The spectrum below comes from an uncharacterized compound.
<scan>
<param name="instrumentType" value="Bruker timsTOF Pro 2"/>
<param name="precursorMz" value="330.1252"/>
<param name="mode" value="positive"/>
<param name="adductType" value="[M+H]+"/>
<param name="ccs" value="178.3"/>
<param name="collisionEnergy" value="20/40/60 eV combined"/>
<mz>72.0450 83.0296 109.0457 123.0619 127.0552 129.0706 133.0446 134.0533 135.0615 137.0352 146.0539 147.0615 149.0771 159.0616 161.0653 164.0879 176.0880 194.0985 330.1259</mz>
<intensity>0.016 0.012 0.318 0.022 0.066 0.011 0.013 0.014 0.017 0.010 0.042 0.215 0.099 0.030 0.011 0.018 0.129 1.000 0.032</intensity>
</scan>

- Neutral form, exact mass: 329.1176
- Precursor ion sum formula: C17H17FN3O3+
- Which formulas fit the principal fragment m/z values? 194.0985 C11H13FNO+; 147.0615 C10H8F+; 109.0457 C7H6F+
- The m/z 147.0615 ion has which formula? C10H8F+
- Lost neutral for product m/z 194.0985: C6H4N2O2
- Which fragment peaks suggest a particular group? 109.0457 = fluorobenzyl
- From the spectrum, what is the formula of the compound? C17H16FN3O3
- What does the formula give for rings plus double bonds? 11
- List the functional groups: alcohol; tertiary amine; benzene ring; pyrrolidine; furan; aryl fluoride
- Report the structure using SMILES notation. OC1CC(c2cccc(F)c2)N(Cc2nnc(-c3ccco3)o2)C1
